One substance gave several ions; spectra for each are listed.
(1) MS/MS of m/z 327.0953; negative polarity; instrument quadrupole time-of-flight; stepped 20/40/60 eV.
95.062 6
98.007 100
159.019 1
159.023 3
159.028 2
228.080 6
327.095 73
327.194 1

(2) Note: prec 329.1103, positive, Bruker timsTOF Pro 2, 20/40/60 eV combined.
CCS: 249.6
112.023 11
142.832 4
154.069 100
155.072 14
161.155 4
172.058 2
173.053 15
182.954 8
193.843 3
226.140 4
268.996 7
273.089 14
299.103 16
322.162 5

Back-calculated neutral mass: 328.1026 from 327.0953 as [M-H]-, 328.1030 from 329.1103 as [M+H]+.
Which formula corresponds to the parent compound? C13H20N4O2S2. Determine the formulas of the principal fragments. from the [M+H]+ precursor, 154.069 C8H12NS+. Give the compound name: 1-ethyl-N-[2-(4-methyl-1,3-thiazol-2-yl)butan-2-yl]-1H-pyrazole-4-sulfonamide. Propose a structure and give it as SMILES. CCn1cc(S(=O)(=O)NC(C)(CC)c2nc(C)cs2)cn1.
